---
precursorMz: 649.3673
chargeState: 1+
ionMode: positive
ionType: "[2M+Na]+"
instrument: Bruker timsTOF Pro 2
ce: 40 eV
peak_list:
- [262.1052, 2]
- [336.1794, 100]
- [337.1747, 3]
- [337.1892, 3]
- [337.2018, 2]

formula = C17H23N5O
rdbe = 9
